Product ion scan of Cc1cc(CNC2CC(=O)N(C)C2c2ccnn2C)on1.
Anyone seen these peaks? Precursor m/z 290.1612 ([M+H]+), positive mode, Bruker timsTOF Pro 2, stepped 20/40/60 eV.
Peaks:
MZ	83.0607	95.0612	96.0452	119.0609	120.0633	126.1036	134.0718	163.0745	165.0666	178.0983	194.1173	208.1086	217.1095	233.1408	259.1198	290.1623
height	7	73	44	10	8	12	8	8	52	13	49	18	9	38	42	100
